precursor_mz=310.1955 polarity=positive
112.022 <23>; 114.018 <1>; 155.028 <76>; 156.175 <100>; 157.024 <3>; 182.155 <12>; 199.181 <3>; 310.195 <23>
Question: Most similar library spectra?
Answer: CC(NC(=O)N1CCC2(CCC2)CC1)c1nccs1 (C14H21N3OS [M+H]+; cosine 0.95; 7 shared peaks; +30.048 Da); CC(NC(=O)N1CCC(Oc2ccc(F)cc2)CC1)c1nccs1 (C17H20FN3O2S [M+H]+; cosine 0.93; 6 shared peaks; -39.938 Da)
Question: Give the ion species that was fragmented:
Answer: [M+H]+
Question: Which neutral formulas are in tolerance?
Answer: C16H27N3OS (+2.4 ppm), C18H28ClNO (+7.4 ppm), C13H31N3OS2 (-8.5 ppm); 16 CHNOPSFCl formulas within 10 ppm
Question: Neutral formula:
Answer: C16H27N3OS
Question: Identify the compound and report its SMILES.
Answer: CC(C)CC1(C)CCN(C(=O)NC(C)c2nccs2)CC1
Question: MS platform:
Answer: Bruker timsTOF Pro 2
Question: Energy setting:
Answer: 20 eV
Question: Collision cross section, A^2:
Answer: 179.6
